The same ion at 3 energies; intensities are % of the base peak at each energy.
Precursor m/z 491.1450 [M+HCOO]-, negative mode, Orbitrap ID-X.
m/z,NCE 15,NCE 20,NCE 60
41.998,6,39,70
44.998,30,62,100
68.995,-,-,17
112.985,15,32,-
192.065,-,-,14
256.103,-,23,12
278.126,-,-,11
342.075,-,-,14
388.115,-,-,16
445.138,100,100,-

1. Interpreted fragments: 445.138 C20H22ClN6O4-; 278.126 C12H16N5O3-; 41.998 CNO-
2. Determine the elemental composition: C20H23ClN6O4
3. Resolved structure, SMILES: Cn1c(=O)n(Cc2ccc(Cl)cc2)c(=O)c2c1nc(CN1CCOCC1)n2CC(N)=O
